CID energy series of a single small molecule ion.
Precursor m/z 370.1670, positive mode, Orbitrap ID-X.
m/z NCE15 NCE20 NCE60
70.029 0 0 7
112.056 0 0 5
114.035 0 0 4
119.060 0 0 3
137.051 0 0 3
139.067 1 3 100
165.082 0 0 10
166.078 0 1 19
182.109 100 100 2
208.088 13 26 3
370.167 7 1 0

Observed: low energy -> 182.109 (C9H13FN3+) base peak; high energy -> 139.067 (C7H8FN2+) base peak.
{"adduct": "[M+H]+", "fragments": "208.088 C10H11FN3O+, 182.109 C9H13FN3+, 166.078 C8H9FN3+, 139.067 C7H8FN2+", "formula": "C19H20FN5O2", "smiles": "O=C1NCCc2ccc(NC(=O)N3CCN(c4ncccc4F)CC3)cc21"}
